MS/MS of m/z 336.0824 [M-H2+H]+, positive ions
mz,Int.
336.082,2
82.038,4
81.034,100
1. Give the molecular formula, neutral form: C15H19N3O2S2
2. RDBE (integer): 8
3. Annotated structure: CN(C)c1nc2sc(C(=O)N3CCOC4CCCC43)cc2s1
4. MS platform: Bruker timsTOF Pro 2
5. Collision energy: 20/40/60 eV combined
6. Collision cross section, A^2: 167.1
